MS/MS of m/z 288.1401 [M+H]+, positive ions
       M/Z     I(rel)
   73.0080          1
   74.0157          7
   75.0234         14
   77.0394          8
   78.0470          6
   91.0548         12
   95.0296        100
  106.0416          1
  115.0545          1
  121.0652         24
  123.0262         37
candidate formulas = C12H21F4NS (-0.9 ppm), C17H18FNO2 (+2.3 ppm), C7H19F2N7OS (-4.0 ppm); 23 CHNOPSFCl formulas within 10 ppm
formula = C17H18FNO2
smiles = Fc1ccc(C(=O)NCCCc2ccc(OC)cc2)cc1
instrument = Bruker timsTOF Pro 2
collision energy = 60 eV
ccs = 160.0
